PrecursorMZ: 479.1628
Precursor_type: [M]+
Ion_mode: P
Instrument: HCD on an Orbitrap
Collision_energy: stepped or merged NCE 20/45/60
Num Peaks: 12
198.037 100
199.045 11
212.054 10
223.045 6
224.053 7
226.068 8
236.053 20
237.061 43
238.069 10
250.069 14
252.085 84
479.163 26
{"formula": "C30H27N2S2+", "fragments": "252.085 C16H14NS+; 237.061 C15H11NS+; 198.037 C12H8NS+", "class": "Organoheterocyclic compounds / Naphthothiazoles", "smiles": "CCN1C(=CC(C)=Cc2sc3ccc4ccccc4c3[n+]2CC)Sc2ccc3ccccc3c21"}
